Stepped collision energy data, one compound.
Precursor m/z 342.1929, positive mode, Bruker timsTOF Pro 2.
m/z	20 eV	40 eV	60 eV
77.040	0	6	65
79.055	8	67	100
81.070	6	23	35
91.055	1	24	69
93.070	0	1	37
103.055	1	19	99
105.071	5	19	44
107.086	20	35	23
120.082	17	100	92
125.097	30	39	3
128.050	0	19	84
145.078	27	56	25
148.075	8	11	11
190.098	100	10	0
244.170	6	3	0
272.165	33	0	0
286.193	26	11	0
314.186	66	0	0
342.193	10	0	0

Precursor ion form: [M+H]+
Major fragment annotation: 272.165 C17H22NO2+, 148.075 C9H10NO+, 128.050 C9H6N+, 125.097 C8H13O+, 120.082 C8H10N+, 107.086 C8H11+, 105.071 C8H9+, 103.055 C8H7+
Suggest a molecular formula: C18H23N5O2
Propose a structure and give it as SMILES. c1ccccc1CC(C(=O)NC1CCCC2OCCC12)n1cnnn1
